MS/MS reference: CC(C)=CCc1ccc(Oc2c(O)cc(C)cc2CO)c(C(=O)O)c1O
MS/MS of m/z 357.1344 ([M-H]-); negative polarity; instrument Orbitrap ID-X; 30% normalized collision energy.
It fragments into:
135.0453	30	C8H7O2-
151.0403	34	C8H7O3-
152.0480	304	C8H8O3-
153.0558	417	C8H9O3-
177.0921	192	C11H13O2-
295.1324	683
311.1275	64	C19H19O4-
313.1429	999
